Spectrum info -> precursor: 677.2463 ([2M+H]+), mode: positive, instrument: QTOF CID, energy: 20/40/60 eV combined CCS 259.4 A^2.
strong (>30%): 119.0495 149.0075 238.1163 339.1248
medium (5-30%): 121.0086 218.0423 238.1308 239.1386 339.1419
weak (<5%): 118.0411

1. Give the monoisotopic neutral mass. 338.1201
2. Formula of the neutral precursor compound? C18H18N4OS
3. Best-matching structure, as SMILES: CCc1cccc(NC(=O)c2ccc(CSc3nnc[nH]3)cc2)c1
